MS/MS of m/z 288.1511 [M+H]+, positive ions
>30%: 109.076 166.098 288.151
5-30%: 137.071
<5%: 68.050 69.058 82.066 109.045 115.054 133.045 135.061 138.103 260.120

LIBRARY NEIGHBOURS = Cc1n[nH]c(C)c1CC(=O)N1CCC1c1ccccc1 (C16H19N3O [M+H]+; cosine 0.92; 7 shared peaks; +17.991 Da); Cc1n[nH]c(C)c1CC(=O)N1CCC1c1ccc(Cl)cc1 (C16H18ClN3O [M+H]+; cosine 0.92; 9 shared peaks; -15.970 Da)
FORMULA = C16H18FN3O
DIAGNOSTIC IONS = 109.045 = fluorobenzyl
SMILES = Cc1n[nH]c(C)c1CC(=O)N1CCC1c1cccc(F)c1
NAME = 2-(3,5-dimethyl-1H-pyrazol-4-yl)-1-[2-(3-fluorophenyl)azetidin-1-yl]ethan-1-one
INSTRUMENT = Bruker timsTOF Pro 2
COLLISION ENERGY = stepped 20/40/60 eV
CCS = 171.8
